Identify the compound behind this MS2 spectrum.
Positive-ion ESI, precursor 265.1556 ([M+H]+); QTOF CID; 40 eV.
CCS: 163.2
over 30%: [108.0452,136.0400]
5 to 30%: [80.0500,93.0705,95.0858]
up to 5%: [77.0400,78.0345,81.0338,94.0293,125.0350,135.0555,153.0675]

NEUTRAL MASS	264.1474
PRECURSOR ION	C14H21N2O3+
FRAGMENTS	136.0400 C7H6NO2+; 108.0452 C6H6NO+; 95.0858 C7H11+; 93.0705 C7H9+; 80.0500 C5H6N+
FORMULA	C14H20N2O3
RDBE	6
GROUPS	amide; alcohol
SMILES	O=C(NC(CO)C1CCCC1)c1ncoc1C1CC1
NAME	N-(1-cyclopentyl-2-hydroxyethyl)-5-cyclopropyl-1,3-oxazole-4-carboxamide
